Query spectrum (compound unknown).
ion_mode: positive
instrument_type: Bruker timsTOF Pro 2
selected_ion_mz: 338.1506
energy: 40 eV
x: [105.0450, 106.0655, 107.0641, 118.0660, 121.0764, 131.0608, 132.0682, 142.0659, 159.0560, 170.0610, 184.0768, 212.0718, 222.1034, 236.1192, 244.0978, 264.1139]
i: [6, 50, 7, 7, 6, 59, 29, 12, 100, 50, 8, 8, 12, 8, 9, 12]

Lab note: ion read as [M+H]+, so M = 338.1506 - 1.0073 = 337.1433 Da.
49 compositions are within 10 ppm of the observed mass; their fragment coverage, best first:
C19H19N3O3 +2.0 ppm, 98%
C13H20N7O2P +5.1 ppm, 98%
C12H16FN9O2 +6.6 ppm, 98%
Coverage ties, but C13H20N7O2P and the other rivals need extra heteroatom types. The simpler C19H19N3O3 is right (+2.0 ppm; RDBE 12).
Fragment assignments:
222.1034 C14H12N3+, loss of C5H8O3
159.0560 C9H7N2O+, loss of C10H13NO2
132.0682 C8H8N2+, loss of C11H12NO3
131.0608 C8H7N2+, loss of C11H13NO3
106.0655 C7H8N+, loss of C12H12N2O3
Matched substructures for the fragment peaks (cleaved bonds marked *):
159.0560 *Cc1cc(=O)n2ccccc2n1
It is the C19H19N3O3 compound drawn as COC(=O)CCc1ccc(NCc2cc(=O)n3ccccc3n2)cc1.
